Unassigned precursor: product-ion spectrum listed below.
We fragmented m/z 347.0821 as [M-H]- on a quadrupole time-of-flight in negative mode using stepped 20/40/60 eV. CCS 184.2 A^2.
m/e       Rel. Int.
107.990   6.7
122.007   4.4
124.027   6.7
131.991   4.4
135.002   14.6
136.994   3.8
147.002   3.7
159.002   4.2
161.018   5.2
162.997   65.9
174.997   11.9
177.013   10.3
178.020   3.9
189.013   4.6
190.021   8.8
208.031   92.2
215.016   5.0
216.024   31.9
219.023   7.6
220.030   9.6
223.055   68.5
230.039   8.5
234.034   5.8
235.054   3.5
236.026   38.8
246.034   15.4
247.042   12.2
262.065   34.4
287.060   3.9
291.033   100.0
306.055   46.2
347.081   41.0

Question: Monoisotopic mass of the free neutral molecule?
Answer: 348.0892
Question: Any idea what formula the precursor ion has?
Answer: C15H15N4O4S-
Question: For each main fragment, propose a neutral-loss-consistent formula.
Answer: 223.055 C10H11N2O2S-; 216.024 C10H6N3OS-; 208.031 C9H8N2O2S-
Question: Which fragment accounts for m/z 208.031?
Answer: C9H8N2O2S-
Question: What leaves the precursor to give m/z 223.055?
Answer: C5H4N2O2
Question: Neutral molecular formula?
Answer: C15H16N4O4S
Question: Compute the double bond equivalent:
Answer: 10
Question: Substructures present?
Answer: amide, methoxy, thiophene, pyrimidine
Question: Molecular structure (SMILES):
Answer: COCc1nc(OC)c2c(C)c(C(=O)Nc3conc3C)sc2n1
Question: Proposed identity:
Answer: 4-methoxy-2-(methoxymethyl)-5-methyl-N-(3-methyl-1,2-oxazol-4-yl)thieno[2,3-d]pyrimidine-6-carboxamide
